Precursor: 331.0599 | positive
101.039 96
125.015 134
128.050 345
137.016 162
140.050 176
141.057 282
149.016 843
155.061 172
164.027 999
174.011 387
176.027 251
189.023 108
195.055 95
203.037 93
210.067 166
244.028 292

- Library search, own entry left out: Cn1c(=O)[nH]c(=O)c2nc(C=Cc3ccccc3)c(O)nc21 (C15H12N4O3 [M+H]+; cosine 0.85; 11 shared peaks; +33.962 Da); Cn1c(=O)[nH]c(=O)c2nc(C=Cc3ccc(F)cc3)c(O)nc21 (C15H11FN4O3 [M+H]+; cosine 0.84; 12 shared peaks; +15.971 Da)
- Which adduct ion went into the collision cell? [M+H]+
- State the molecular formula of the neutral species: C15H11ClN4O3
- PRECURSOR_FORMULA: C15H12ClN4O3+
- What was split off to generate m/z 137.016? C7H6N4O3
- Double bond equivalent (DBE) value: 12
- What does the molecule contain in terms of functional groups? benzene ring, pyrimidine, aryl chloride
- Compound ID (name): 6-[2-(4-chlorophenyl)ethenyl]-7-hydroxy-1-methyl-1,2,3,4-tetrahydropteridine-2,4-dione
- Assigned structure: Clc1ccc(C=Cc2nc3c(=O)[nH]c(=O)n(C)c3nc2O)cc1
- Instrument: Bruker timsTOF Pro 2
- CE: 60 eV
- CCS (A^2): 180.4
